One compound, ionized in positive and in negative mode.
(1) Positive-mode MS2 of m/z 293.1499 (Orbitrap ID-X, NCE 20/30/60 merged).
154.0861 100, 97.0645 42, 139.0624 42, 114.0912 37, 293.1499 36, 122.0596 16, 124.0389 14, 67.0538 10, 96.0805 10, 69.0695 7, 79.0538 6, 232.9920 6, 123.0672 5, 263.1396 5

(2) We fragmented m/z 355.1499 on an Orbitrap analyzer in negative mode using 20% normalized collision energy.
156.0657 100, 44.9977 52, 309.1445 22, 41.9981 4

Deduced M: 310.1532 from 293.1499 as [M+H-H2O]+; 310.1517 from 355.1499 as [M+HCOO]-.
Question: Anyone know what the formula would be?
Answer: C15H22N2O5
Question: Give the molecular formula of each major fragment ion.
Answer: from the [M+H-H2O]+ precursor, 154.0861 C8H12NO2+; 139.0624 C7H9NO2+; 122.0596 C7H8NO+; 114.0912 C6H12NO+; 97.0645 C6H9O+
Question: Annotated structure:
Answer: COc1ccc(NC(=O)NCC2(O)CCOCC2)c(OC)c1
